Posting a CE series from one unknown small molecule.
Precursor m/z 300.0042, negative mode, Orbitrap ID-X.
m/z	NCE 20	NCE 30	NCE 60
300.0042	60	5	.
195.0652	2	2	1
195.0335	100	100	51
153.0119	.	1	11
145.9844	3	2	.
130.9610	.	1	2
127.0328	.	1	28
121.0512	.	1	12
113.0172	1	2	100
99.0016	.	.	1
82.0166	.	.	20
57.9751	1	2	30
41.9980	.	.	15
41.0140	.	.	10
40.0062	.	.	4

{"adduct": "[M-H]-", "formula": "C9H11N5OS3", "smiles": "CSc1nnc(NC(=O)CSc2nccn2C)s1"}
